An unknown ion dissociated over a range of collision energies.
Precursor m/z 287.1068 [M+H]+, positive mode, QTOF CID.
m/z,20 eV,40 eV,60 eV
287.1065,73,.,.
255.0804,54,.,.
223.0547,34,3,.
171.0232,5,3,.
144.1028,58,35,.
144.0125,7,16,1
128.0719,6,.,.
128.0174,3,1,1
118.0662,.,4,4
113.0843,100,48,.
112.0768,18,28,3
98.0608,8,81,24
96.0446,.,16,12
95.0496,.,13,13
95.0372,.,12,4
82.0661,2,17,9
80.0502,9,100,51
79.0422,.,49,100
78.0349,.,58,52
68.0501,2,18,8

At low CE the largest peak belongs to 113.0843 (C6H11NO+); by high CE, 79.0422 (C5H5N+) is largest.
FORMULA	C12H18N2O4S
SMILES	COCC1CC(OC)CN1S(=O)(=O)c1cccnc1
